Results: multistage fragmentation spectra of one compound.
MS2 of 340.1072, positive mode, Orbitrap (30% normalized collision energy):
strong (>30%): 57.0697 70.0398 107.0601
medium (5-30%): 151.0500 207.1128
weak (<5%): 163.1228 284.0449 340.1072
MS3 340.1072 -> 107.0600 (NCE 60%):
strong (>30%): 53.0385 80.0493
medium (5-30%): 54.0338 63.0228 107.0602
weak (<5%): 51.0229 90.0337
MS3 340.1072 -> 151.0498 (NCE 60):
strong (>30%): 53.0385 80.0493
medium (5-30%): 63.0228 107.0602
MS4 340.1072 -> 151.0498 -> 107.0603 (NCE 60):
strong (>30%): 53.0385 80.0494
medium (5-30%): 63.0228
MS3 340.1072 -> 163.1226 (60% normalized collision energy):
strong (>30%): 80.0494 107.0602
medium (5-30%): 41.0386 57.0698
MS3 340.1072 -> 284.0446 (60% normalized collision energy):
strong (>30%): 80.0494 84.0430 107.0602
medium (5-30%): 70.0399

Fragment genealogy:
C13H18N5O4S+ -(C4H8)-> C9H10N5O4S+
Adduct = [M+H]+
Formula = C13H17N5O4S
Smiles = CCCCOC(=O)Nc1ccc(S(=O)(=O)Nn2cnnc2)cc1
